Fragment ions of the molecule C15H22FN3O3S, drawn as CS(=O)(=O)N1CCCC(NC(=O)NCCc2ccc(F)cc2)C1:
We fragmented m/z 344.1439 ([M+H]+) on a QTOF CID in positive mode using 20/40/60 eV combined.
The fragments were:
77.0385:2[C6H5+] 82.0651:3[C5H8N+] 83.0730:4[C5H9N+] 84.0808:55[C5H10N+] 103.0545:10[C8H7+] 108.0117:12[C2H6NO2S+] 123.0607:23[C8H8F+] 140.0874:9[C8H11FN+] 162.0588:100[C6H12NO2S+] 164.0558:6 179.0855:97 181.0828:6 205.0650:3 344.1435:4[C15H23FN3O3S+]
Collision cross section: 173.1
